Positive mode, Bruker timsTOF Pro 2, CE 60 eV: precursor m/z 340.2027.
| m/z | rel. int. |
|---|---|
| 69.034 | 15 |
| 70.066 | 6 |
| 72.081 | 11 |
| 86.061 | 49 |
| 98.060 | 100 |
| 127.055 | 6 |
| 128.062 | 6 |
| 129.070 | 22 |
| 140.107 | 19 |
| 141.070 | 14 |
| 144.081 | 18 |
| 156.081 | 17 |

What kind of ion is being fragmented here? [M+H]+
What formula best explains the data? C20H25N3O2
Inferred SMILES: CC(C)C1NCCC1C(=O)NCC(=O)Nc1cccc2ccccc12
